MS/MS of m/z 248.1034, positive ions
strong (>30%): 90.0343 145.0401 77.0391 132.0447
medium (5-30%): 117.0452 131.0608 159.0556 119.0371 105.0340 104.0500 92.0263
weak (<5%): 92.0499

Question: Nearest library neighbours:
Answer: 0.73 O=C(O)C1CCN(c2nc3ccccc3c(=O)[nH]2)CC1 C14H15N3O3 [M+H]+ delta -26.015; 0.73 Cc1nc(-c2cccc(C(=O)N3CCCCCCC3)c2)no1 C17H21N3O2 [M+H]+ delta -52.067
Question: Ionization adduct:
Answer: [M+H]+
Question: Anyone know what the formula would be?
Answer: C12H13N3O3
Question: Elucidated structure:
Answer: CN(CCC(=O)O)c1nc2ccccc2c(=O)[nH]1
Question: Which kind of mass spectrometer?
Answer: Bruker timsTOF Pro 2
Question: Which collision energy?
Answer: 60 eV
Question: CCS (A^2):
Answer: 151.2
